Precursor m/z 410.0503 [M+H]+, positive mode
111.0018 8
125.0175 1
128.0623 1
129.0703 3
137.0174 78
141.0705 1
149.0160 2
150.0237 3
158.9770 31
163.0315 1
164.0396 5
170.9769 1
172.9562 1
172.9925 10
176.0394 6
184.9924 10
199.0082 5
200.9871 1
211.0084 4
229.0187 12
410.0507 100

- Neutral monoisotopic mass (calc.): 409.0419
- Based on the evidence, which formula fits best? C18H17Cl2N3O2S
- Label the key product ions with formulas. 229.0187 C11H11Cl2O+; 158.9770 C7H5Cl2+; 137.0174 C6H5N2S+
- Structural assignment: Clc1ccc(C2(C(=O)NCc3cn4ccsc4n3)CCOCC2)c(Cl)c1
- Instrument: Bruker timsTOF Pro 2
- Which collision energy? 20/40/60 eV combined
- CCS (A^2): 191.4
